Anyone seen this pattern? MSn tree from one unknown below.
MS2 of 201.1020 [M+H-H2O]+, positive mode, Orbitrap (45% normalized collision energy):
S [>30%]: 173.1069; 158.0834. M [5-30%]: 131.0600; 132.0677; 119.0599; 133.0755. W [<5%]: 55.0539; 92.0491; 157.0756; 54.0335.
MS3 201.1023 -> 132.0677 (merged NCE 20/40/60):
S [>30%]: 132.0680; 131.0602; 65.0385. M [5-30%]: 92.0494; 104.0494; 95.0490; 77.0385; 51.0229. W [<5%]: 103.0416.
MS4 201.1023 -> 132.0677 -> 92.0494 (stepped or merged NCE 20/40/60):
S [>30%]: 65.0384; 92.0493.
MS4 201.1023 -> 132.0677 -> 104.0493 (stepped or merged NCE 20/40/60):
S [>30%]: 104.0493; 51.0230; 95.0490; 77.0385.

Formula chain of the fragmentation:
C12H13N2O+ -(C4H5O)-> C8H8N2+ -(C2H2N)-> C6H6N+
C12H13N2O+ -(C4H5O)-> C8H8N2+ -(CH2N)-> C7H6N+
1. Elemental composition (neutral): C12H14N2O2
2. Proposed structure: c1(CC(C)(C)C(=O)O)nc2ccccc2[nH]1
